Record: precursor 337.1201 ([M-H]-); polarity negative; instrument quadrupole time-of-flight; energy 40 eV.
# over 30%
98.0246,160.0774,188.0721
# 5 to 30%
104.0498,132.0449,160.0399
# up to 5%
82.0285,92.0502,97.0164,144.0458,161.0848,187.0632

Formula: C19H18N2O4
Smiles: O=C(O)c1ccc(CNC(=O)C2CC(=O)N(c3ccccc3)C2)cc1
